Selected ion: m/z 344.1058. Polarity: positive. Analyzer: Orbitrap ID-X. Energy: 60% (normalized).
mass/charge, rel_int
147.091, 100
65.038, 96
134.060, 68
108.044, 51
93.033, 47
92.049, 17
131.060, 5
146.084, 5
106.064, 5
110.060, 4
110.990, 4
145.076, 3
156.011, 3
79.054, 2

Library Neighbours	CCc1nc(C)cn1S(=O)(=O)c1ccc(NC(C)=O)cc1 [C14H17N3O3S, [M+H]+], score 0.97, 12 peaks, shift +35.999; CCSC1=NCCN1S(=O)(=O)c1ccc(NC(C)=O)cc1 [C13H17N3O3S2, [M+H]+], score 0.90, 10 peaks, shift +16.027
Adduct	[M+H]+
Neutral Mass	343.0991
Formula	C17H17N3O3S
Groups	amide, benzene ring, imidazole
Smiles	c1nc2cc(C)c(C)cc2n1S(=O)(=O)c1ccc(NC(C)=O)cc1
